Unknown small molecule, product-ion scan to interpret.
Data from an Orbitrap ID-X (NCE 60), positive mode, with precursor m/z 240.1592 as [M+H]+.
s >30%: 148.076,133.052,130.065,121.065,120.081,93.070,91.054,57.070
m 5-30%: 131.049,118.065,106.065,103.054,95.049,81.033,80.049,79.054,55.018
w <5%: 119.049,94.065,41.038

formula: C13H21NO3
smiles: CC(C)(C)NCC(O)c1ccc(O)c(CO)c1
name: Salbutamol
